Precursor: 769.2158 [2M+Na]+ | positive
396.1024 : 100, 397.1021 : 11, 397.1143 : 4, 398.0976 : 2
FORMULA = C15H23N3O4S2
RDBE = 6
INSTRUMENT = Bruker timsTOF Pro 2
COLLISION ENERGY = 40 eV
CCS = 270.2
